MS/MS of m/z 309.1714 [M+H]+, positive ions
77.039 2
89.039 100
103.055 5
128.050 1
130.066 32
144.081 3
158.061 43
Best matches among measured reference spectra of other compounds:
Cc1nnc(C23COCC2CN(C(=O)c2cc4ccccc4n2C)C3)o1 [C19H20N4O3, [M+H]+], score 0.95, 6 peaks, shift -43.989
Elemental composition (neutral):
C18H20N4O
Fragment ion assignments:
158.061 C10H8NO+; 130.066 C9H8N+
Identify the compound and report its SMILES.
n1(CC2CCCN2C(=O)c2cc3ccccc3n2C)cccn1
Chemical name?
1-methyl-2-{2-[(1H-pyrazol-1-yl)methyl]pyrrolidine-1-carbonyl}-1H-indole
Which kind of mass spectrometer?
Bruker timsTOF Pro 2
Energy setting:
60 eV
CCS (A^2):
175.8
